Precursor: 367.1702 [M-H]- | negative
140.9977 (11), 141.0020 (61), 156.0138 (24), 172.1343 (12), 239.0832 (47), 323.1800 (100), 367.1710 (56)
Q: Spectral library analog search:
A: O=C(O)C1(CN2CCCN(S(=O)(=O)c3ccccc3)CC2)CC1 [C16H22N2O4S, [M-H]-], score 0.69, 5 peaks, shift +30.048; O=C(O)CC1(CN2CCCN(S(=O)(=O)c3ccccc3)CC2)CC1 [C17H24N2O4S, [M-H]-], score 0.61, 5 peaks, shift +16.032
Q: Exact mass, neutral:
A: 368.1770
Q: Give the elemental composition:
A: C18H28N2O4S
Q: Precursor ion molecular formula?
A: C18H27N2O4S-
Q: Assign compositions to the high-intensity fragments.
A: 323.1800 C17H27N2O2S-; 156.0138 C6H6NO2S-; 141.0020 C6H5O2S-
Q: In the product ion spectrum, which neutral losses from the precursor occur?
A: CO2 (carbon dioxide) to 323.1800
Q: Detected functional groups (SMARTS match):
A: carboxylic acid; tertiary amine; sulfonamide; benzene ring
Q: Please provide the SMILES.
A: CC(C)(CCN1CCCN(S(=O)(=O)c2ccccc2)CC1)CC(=O)O
Q: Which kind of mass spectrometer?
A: Bruker timsTOF Pro 2
Q: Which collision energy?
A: 40 eV
Q: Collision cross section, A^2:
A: 193.8
